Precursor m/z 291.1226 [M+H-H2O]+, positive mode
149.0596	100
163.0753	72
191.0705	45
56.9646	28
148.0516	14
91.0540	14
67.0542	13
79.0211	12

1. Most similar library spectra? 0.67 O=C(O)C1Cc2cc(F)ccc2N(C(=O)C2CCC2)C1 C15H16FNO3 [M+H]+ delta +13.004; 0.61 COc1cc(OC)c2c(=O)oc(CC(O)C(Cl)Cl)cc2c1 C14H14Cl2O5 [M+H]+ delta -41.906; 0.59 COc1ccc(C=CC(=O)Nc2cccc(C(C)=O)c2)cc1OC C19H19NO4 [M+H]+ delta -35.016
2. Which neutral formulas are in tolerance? C16H20O6 (-0.3 ppm), C10H13FN10O (+0.3 ppm), C11H21ClN4O4 (+2.5 ppm), C15H15F3N4 (+3.3 ppm), C17H16N4O2 (-4.7 ppm); 19 CHNOPSFCl formulas within 5 ppm
3. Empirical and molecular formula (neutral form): C16H20O6
4. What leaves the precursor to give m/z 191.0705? C5H8O2
5. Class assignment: Isocoumarins and derivatives
6. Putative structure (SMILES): COc1cc(OC)c2c(=O)oc(CC(O)CC(C)O)cc2c1
7. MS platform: Orbitrap ID-X
8. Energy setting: NCE 60%
